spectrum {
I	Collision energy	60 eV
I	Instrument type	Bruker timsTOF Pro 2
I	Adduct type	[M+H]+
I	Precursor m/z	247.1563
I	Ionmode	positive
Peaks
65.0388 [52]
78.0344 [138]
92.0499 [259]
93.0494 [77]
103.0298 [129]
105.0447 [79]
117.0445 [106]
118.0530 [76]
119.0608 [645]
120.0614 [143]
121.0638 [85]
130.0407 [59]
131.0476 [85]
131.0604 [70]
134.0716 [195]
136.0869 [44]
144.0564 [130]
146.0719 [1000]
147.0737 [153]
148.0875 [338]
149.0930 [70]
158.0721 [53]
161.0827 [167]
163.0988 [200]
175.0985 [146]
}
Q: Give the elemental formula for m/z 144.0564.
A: C8H6N3+
Q: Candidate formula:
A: C13H18N4O
Q: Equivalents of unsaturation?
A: 7
Q: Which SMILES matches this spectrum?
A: Cc1c(C)n(CC2CCCO2)c2ncnc(N)c12
